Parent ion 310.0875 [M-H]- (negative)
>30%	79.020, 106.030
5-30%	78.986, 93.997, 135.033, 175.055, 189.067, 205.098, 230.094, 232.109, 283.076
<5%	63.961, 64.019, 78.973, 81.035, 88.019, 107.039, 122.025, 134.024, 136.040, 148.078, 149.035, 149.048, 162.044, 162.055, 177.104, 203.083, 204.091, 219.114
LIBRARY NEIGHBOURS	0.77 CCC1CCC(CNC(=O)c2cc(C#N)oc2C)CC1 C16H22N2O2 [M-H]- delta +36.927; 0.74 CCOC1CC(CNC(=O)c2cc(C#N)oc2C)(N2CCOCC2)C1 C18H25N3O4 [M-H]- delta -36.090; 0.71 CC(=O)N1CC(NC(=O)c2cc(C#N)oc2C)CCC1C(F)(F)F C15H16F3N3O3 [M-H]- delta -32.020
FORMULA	C13H17N3O4S
FRAGMENTS	205.098 C11H13N2O2-, 189.067 C10H9N2O2-, 135.033 C7H5NO2-, 106.030 C6H4NO-, 79.020 C5H3O-
SMILES	Cc1oc(C#N)cc1C(=O)NCC1CCN(S(C)(=O)=O)C1
INSTRUMENT	Bruker timsTOF Pro 2
COLLISION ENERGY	40 eV
CCS	169.5
